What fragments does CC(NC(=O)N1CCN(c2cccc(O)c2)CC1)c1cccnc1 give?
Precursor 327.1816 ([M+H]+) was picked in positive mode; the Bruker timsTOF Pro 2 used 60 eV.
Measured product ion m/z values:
over 30% | 149.073 [C8H9N2O+],91.055 [C7H7+],136.077 [C8H10NO+],106.064 [C7H8N+],120.046 [C7H6NO+],179.116,134.061 [C8H8NO+],147.067,98.060 [C5H8NO+]
5 to 30% | 118.064 [C8H8N+],93.034 [C6H5O+],122.058,134.049 [C7H6N2O+],80.047,147.082 [C10H11O+]
